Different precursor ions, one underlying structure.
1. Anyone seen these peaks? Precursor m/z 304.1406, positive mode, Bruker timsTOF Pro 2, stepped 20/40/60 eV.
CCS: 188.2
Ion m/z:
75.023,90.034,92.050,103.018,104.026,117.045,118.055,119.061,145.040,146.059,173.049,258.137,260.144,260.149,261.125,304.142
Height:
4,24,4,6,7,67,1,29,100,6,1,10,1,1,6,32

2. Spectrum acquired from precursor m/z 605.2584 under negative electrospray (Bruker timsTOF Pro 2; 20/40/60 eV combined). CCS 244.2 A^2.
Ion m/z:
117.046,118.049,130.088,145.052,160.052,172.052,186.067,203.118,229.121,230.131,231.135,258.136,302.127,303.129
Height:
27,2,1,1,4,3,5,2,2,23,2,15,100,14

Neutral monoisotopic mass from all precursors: 303.1333 from 304.1406 as [M+H]+; 303.1328 from 605.2584 as [2M-H]-.
Best-fit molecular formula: C14H17N5O3
Product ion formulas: from the [M+H]+ precursor, 258.137 C13H16N5O+, 146.059 C9H8NO+, 103.018 C7H3O+, 90.034 C6H4N+, 75.023 C6H3+
Write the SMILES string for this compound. CC(C)CC(NC(=O)c1ccc(-n2cnnn2)cc1)C(=O)O
